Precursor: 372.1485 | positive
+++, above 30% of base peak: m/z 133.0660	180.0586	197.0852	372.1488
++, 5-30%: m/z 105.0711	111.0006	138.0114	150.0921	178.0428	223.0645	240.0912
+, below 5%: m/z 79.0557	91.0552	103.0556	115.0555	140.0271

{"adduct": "[M+H]+", "neutral_mass": "371.1401", "candidate_formulas": "C20H22ClN3O2 (+3.1 ppm), C13H24F3N5S2 (-3.5 ppm), C12H23ClF5N3O2 (+3.6 ppm), C10H19F6N5O3 (+5.4 ppm), C10H17F4N9O2 (-7.8 ppm); 78 CHNOPSFCl formulas within 10 ppm", "formula": "C20H22ClN3O2", "fragments": "197.0852 C10H14ClN2+, 180.0586 C10H11ClN+, 133.0660 C9H9O+", "smiles": "O=C(NC1CCN(c2cccc(Cl)c2)C1)NC1c2ccccc2CC1O", "instrument": "Bruker timsTOF Pro 2", "collision_energy": "stepped 20/40/60 eV", "ccs": "193.0"}
